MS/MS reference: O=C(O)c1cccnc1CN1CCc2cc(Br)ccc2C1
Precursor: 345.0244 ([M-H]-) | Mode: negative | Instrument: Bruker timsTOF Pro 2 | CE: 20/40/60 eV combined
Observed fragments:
m/z	rel_int	label
345.0247	100	C16H14BrN2O2-
92.0511	98	C6H6N-
78.9198	47	Br-
301.0351	22	C15H14BrN2-
CCS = 176.2
